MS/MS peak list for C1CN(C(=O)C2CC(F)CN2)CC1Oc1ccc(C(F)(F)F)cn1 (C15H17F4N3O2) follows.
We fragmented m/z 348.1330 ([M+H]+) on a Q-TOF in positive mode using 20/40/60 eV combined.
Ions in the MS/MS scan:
68.051 18, 70.066 14, 88.057 90, 98.061 4, 146.022 2,
164.033 6, 185.109 7, 204.064 5, 216.064 3, 233.090 34,
308.121 9, 348.134 100
CCS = 181.4
